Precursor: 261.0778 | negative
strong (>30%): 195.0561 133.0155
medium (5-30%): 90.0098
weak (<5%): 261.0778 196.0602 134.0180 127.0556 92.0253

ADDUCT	[M-H]-
NEUTRAL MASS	262.0855
FORMULA	C15H10N4O
SMILES	N#Cc1cnn(C(=O)c2ccc3ccccc3c2)c1N
NAME	5-amino-1-(naphthalene-2-carbonyl)-1H-pyrazole-4-carbonitrile
INSTRUMENT	Bruker timsTOF Pro 2
COLLISION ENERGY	40 eV
CCS	159.2
